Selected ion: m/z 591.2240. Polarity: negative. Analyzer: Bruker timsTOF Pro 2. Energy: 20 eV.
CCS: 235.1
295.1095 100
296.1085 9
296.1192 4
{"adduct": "[2M-H]-", "formula": "C17H16N2O3", "fragments": "295.1095 C17H15N2O3-"}
